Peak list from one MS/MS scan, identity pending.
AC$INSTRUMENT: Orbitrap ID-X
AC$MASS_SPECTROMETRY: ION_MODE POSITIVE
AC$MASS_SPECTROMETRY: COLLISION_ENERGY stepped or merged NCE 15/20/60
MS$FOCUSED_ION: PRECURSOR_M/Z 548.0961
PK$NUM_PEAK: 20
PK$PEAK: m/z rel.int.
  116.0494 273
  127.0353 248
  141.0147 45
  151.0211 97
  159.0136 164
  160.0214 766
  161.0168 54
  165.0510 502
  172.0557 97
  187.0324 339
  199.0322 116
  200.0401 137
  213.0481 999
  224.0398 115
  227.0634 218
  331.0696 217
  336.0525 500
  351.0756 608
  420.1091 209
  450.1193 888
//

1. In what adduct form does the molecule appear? [M+H]+
2. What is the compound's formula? C23H20F2N5O5PS
3. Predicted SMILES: CC(c1nc(-c2ccc(C#N)cc2)cs1)C(Cn1cncn1)(OCOP(=O)(O)O)c1ccc(F)cc1F
4. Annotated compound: Fosravuconazole
